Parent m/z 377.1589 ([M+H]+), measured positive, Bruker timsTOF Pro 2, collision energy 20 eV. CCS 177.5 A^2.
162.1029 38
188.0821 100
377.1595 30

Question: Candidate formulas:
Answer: C19H19F3N4O (+1.4 ppm), C15H24F4O6 (+1.9 ppm), C13H30ClFN4OS2 (-4.6 ppm), C14H25F4N2O3P (-6.0 ppm), C14H30FO6PS (+8.4 ppm); 105 CHNOPSFCl formulas within 10 ppm
Question: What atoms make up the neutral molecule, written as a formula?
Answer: C19H19F3N4O
Question: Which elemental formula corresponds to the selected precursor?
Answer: C19H20F3N4O+
Question: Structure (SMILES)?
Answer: CC(NC(=O)NCCc1cn2ccccc2n1)c1cccc(C(F)(F)F)c1
